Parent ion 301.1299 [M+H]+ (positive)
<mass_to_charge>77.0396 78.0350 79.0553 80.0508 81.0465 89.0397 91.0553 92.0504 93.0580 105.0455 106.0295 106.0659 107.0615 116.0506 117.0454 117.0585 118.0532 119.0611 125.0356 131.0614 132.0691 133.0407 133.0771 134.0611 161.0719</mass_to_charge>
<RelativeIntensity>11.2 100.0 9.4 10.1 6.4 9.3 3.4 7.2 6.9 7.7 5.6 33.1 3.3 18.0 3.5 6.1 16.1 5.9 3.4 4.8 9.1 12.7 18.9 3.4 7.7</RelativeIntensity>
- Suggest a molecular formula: C15H16N4O3
- Annotate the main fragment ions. 133.0771 C8H9N2+, 106.0659 C7H8N+, 78.0350 C5H4N+
- Compute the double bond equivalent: 10
- Canonical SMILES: O=C(O)c1cn[nH]c1C1CCCCN1C(=O)c1ccccn1
- Known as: 5-[1-(pyridine-2-carbonyl)piperidin-2-yl]-1H-pyrazole-4-carboxylic acid
- MS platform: Bruker timsTOF Pro 2
- Collision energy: 60 eV
- Collision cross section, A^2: 164.6
